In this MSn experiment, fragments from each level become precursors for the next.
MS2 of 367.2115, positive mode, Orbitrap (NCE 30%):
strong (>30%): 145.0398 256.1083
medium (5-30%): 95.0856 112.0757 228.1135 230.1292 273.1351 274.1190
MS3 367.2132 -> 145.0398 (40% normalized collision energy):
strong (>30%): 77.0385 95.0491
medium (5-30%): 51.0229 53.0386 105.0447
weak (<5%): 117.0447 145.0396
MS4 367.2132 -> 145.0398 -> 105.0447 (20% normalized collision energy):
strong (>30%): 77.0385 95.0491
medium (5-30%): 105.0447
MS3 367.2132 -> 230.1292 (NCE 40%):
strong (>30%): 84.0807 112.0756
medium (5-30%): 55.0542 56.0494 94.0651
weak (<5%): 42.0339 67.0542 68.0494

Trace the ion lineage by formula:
C21H27N4O2+ -(C13H22N2O)-> C8H5N2O+ -(C2O)-> C6H5N2+
C21H27N4O2+ -(C8H11NO)-> C13H16N3O+
Adduct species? [M+H]+. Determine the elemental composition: C21H26N4O2. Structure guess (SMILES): o1nc(-c2ccccc2)nc1C1CCN(C(=O)NCCC2=CCCC2)CC1. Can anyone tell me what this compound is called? N-[2-(cyclopent-1-en-1-yl)ethyl]-4-(3-phenyl-1,2,4-oxadiazol-5-yl)piperidine-1-carboxamide.
